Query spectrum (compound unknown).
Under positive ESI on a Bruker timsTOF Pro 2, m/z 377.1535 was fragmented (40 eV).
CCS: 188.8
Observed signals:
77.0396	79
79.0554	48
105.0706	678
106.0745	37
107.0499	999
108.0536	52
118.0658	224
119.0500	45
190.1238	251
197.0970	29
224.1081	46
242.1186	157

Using [M+H]+, the arithmetic 377.1535 - 1.0073 gives 376.1462 Da for M.
Against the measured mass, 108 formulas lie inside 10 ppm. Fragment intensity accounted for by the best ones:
C12H24N8O2S2 -0.4 ppm, 100%
C17H18F2N6O2 +0.8 ppm, 100%
C19H24N2O4S +1.4 ppm, 100%
C14H19F3N6O3 -2.3 ppm, 100%
Both C19H24N2O4S and C12H24N8O2S2 annotate the same product ions, yet the formula is C19H24N2O4S (+1.4 ppm, RDBE 9).
How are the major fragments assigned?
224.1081 C15H14NO+, loss of C4H11NO3S
119.0500 C8H7O+, loss of C11H18N2O3S
118.0658 C8H8N+, loss of C11H17NO4S
107.0499 C7H7O+, loss of C12H18N2O3S
105.0706 C8H9+, loss of C11H16N2O4S
79.0554 C6H7+, loss of C13H18N2O4S
77.0396 C6H5+, loss of C13H20N2O4S; phenyl
Identification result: 3-{[({2-[(morpholine-4-sulfonyl)methyl]phenyl}methyl)amino]methyl}phenol (C19H24N2O4S) with SMILES O=S(=O)(Cc1ccccc1CNCc1cccc(O)c1)N1CCOCC1.
